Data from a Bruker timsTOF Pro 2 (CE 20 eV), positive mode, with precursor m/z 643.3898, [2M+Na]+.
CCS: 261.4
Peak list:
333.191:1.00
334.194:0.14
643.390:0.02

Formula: C15H26N4O3
Fragments: 333.191 C15H26N4NaO3+
